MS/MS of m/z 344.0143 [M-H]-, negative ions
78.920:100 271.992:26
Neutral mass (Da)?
345.0212
Proposed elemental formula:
C13H16BrNO5
Substructure-indicative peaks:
78.920 = bromide
Resolved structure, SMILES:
c1(C(=O)N(CCC(=O)O)C2CCOCC2)coc(Br)c1
Instrument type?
Bruker timsTOF Pro 2
Which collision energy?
40 eV
Collision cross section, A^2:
173.8
